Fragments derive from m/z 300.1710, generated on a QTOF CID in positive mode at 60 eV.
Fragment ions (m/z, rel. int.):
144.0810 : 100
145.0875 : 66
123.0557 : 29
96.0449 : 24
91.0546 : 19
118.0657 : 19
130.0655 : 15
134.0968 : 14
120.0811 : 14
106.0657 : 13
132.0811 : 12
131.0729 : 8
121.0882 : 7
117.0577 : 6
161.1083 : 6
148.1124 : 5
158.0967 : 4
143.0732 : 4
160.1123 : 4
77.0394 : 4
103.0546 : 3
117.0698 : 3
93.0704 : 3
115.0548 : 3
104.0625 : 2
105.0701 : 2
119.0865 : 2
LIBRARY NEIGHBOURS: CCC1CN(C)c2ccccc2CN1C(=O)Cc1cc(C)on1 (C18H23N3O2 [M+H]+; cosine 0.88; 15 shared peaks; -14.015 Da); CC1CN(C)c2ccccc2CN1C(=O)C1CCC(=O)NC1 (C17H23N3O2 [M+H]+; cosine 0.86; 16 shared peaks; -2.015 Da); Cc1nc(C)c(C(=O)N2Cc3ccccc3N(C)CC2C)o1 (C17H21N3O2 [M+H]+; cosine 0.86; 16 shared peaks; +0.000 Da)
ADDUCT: [M+H]+
FORMULA: C17H21N3O2
DIAGNOSTIC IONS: 91.0546 = benzyl/tropylium
SMILES: Cc1cc(CC(=O)N2Cc3ccccc3N(C)CC2C)no1
